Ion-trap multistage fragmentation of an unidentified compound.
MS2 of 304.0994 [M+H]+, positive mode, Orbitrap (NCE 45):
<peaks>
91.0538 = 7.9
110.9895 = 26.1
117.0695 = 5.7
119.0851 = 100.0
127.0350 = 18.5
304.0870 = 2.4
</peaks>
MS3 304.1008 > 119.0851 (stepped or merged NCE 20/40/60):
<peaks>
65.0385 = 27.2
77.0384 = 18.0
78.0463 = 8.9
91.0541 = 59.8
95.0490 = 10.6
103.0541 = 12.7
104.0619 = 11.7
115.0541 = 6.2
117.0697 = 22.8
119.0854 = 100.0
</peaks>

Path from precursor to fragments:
C16H18NO3S+ -(C7H7NO3S)-> C9H11+
Molecular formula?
C16H17NO3S
Connectivity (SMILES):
O=C(COC(=O)c1cccs1)NC(C)c1ccc(C)cc1
